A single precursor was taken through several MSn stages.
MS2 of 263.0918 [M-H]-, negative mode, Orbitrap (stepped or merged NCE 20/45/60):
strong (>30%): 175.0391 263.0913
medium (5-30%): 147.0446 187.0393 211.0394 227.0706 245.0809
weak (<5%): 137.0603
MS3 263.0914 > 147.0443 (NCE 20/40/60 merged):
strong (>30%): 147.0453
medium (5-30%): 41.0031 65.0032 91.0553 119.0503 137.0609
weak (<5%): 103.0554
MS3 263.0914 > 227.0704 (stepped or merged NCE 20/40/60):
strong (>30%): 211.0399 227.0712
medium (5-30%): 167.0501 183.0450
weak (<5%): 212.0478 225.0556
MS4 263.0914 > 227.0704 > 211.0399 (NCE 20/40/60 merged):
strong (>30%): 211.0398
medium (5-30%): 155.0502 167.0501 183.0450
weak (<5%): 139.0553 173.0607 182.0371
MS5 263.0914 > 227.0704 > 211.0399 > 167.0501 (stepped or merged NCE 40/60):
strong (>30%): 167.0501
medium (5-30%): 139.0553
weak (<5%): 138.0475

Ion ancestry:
C14H15O5- -(C5H8O3)-> C9H7O2-
C14H15O5- -(H4O2)-> C14H11O3- -(CH4)-> C13H7O3- -(CO2)-> C12H7O-
{"formula": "C14H16O5", "name": "(+)-Peusedanol", "smiles": "CC(C)(O)C(O)Cc1cc2ccc(=O)oc2cc1O", "reported_from": "Peucedanum japonicum"}
